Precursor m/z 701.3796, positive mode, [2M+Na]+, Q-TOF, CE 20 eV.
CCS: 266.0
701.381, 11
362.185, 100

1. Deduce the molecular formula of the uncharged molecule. C20H25N3O2
2. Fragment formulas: 362.185 C20H25N3NaO2+
